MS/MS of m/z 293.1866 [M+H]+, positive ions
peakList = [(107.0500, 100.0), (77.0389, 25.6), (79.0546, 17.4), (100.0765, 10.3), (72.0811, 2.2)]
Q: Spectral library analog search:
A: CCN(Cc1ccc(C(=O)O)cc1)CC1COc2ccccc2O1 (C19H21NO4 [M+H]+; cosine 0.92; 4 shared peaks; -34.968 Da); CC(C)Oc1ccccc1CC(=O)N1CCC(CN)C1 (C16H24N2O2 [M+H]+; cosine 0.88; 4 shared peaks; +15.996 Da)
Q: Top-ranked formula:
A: C16H24N2O3
Q: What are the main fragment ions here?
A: 107.0500 C7H7O+; 100.0765 C5H10NO+; 79.0546 C6H7+; 77.0389 C6H5+
Q: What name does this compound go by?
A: 2-(2-hydroxyphenyl)-N-[2-methyl-3-(morpholin-4-yl)propyl]acetamide
Q: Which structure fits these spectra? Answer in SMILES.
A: CC(CNC(=O)Cc1ccccc1O)CN1CCOCC1
Q: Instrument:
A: Bruker timsTOF Pro 2
Q: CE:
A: 60 eV
Q: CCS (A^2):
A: 165.3
